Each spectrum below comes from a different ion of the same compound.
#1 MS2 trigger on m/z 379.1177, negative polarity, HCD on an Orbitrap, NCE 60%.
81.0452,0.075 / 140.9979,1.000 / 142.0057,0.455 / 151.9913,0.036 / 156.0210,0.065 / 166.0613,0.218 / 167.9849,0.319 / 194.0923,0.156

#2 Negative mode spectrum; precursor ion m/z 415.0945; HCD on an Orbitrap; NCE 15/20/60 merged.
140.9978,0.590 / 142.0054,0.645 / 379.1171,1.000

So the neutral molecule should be 380.1250 from 379.1177 as [M-H]-; 380.1251 from 415.0945 as [M+Cl]-.
Deduce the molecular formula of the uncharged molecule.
C17H21ClN4O4
Identify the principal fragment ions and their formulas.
from the [M+Cl]- precursor, 379.1171 C17H20ClN4O4-
Deduced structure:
N1C(=O)N(C)C(=O)C12CCN(CC(=O)Nc1cc(Cl)ccc1OC)CC2
